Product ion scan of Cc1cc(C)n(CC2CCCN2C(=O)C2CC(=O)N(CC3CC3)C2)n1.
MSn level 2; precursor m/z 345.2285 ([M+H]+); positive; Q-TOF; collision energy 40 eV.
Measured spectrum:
strong (>30%): 138.092
medium (5-30%): 84.081 249.160
weak (<5%): 166.086 195.113
Ion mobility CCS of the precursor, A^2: 182.5
